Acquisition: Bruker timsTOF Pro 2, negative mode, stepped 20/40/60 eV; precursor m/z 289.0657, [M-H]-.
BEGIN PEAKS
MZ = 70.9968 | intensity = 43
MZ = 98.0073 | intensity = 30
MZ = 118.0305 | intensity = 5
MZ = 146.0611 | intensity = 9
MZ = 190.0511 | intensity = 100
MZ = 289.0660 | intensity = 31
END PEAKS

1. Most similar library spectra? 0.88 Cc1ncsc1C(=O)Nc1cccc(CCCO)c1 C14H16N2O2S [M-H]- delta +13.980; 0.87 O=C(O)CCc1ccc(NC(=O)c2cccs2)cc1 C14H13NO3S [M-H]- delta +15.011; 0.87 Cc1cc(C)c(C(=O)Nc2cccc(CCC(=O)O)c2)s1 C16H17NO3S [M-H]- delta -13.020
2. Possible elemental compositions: C14H14N2O3S (+1.6 ppm), C12H16F2N2S2 (+2.3 ppm), C11H18ClF3OS (+3.7 ppm), C8H17Cl2FN4O2 (+5.9 ppm), C11H16Cl2N4O (+9.9 ppm); 55 CHNOPSFCl formulas within 10 ppm
3. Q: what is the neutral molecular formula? C14H14N2O3S
4. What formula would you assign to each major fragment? 190.0511 C10H8NO3-, 146.0611 C9H8NO-, 118.0305 C7H4NO-, 98.0073 C4H4NS-
5. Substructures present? carboxylic acid, amide, benzene ring, thiazole
6. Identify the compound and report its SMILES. c1cc(NC(=O)c2scnc2C)ccc1CCC(=O)O
